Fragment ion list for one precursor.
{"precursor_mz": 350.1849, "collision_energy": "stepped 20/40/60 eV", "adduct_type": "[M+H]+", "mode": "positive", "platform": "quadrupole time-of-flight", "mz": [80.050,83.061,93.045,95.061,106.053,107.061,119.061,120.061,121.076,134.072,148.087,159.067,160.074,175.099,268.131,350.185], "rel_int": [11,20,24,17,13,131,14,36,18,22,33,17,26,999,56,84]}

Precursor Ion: C17H20N9+
Fragments: 268.131 C13H14N7+, 175.099 C9H11N4+
Formula: C17H19N9
Groups: aniline nitrogen; imidazole; pyrimidine
Smiles: n1ccn(C)c1C(Nc1ncnc2c1ncn2C1CC1)c1nccn1C
Name: N-[bis(1-methyl-1H-imidazol-2-yl)methyl]-9-cyclopropyl-9H-purin-6-amine
